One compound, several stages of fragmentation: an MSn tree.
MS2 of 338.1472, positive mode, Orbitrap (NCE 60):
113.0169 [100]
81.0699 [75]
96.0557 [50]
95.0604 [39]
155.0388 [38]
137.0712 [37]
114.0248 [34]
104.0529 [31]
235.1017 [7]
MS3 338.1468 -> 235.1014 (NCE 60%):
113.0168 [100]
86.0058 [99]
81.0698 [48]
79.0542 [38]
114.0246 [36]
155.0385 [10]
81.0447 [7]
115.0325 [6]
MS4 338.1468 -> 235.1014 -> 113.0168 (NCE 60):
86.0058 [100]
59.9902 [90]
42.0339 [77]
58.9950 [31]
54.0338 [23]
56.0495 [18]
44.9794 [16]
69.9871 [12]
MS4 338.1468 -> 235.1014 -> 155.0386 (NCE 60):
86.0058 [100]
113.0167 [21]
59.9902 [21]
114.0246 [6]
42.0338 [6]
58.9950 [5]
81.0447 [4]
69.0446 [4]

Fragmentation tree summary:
C15H24N5S2+ -(C4H9NS)-> C11H15N4S+ -(C6H8)-> C5H7N4S+
How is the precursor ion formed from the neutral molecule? [M+H]+. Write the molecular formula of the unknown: C15H23N5S2. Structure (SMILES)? Cc1cn2nc(NCC3(N4CCSCC4)CCCC3)sc2n1.
